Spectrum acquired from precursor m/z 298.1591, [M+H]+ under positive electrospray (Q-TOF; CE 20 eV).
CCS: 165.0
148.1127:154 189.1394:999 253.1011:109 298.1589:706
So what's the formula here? C14H23N3O2S. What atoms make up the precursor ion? C14H24N3O2S+. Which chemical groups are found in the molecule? aniline nitrogen; sulfonamide; benzene ring; piperazine. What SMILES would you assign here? c1cc(C)cc(C)c1N1CCN(S(=O)(=O)N(C)C)CC1. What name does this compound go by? 4-(2,4-dimethylphenyl)-N,N-dimethylpiperazine-1-sulfonamide.
